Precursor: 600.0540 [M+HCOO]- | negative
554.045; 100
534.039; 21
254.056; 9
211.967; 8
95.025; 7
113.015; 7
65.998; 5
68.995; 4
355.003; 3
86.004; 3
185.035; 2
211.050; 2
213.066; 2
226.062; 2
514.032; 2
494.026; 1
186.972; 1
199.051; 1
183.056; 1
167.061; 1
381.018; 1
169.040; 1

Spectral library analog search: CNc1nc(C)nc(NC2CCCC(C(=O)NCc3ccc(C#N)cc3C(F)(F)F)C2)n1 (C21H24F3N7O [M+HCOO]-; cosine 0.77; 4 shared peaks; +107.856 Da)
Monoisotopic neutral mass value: 555.0551
Formulas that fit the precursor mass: C22H17Cl2F6N3O3 (+1.2 ppm), C19H14F5N3O11 (+1.7 ppm), C14H23ClF5N3O8S2 (+4.1 ppm), C15H19FN7O11PS (-4.9 ppm); 355 CHNOPSFCl formulas within 5 ppm
What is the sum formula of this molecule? C22H17Cl2F6N3O3
Predicted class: Benzene and substituted derivatives / Benzoic acids and derivatives
What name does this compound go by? Fluralaner
Report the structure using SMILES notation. Cc1cc(C2=NOC(c3cc(Cl)cc(Cl)c3)(C(F)(F)F)C2)ccc1C(=O)NCC(=O)NCC(F)(F)F
MS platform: Orbitrap ID-X
Collision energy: stepped or merged NCE 15/20/60
